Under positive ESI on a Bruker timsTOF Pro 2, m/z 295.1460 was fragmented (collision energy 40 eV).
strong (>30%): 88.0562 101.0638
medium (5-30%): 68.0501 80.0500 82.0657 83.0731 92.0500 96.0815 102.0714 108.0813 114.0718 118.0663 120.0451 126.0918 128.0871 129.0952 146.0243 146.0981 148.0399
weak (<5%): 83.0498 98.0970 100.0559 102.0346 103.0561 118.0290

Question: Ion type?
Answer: [M+H]+
Question: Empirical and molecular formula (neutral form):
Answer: C15H19FN2O3
Question: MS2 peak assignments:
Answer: 146.0981 C7H13FNO+, 101.0638 C5H8FN+, 88.0562 C4H7FN+
Question: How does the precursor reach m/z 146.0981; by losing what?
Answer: C8H7NO2
Question: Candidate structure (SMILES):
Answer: COc1cc(C#N)ccc1OCCN1CC(F)CC1CO
